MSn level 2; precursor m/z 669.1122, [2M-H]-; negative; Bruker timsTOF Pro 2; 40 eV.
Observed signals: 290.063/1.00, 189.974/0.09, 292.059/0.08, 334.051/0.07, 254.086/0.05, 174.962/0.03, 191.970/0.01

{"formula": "C13H18ClNO5S", "rdbe": "5", "smiles": "CC(C)C(C)(O)CNS(=O)(=O)c1ccc(C(=O)O)c(Cl)c1"}
